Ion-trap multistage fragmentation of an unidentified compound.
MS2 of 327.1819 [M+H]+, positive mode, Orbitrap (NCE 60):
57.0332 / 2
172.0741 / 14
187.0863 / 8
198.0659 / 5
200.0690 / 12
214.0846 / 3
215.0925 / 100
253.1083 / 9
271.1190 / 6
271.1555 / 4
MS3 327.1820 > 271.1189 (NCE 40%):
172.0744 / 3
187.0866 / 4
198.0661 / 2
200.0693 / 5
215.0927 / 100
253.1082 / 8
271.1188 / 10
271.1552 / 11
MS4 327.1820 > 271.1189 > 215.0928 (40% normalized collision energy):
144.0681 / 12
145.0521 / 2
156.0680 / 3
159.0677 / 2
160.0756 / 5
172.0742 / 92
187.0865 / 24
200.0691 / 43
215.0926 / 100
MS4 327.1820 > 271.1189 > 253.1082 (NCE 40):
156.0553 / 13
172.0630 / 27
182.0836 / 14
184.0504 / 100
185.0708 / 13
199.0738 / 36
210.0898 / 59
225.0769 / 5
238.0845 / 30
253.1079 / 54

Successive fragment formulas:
C18H23N4O2+ -(C4H8)-> C14H15N4O2+ -(C3H4O)-> C11H11N4O+
C18H23N4O2+ -(C4H8)-> C14H15N4O2+ -(H2O)-> C14H13N4O+
{"formula": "C18H22N4O2", "smiles": "CCC(=O)Nc1nn(CC(C)C)c2nc3ccc(OC)cc3cc12"}
